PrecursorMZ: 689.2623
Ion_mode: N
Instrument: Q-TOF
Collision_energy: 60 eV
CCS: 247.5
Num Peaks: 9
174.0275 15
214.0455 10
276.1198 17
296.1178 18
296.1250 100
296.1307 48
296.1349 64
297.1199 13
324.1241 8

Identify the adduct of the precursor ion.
[2M-H]-
What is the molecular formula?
C17H19F4NO2
SMILES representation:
O=C(O)C1CC2CCCCC2N1Cc1cc(C(F)(F)F)ccc1F
